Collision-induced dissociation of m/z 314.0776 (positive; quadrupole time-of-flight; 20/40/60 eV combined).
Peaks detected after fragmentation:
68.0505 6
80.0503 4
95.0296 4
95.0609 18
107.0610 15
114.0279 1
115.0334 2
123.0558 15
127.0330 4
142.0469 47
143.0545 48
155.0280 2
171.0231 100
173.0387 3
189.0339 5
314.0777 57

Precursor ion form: [M+H]+. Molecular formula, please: C13H13F2N3O2S. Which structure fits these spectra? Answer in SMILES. N(C)(c1cc(F)ccc1F)S(=O)(=O)c1cnc2n1CCC2.
